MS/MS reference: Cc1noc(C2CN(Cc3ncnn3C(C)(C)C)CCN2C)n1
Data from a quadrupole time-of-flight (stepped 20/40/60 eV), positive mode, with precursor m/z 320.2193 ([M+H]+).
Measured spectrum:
**DOMINANT [over 30%]** 98.085, 111.092, 180.125, 236.187
**INTERMEDIATE [5 to 30%]** 83.061, 97.077, 195.125, 264.157, 320.220
**MINOR [up to 5%]** 82.066, 96.069, 154.098, 165.101
Collision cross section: 174.3
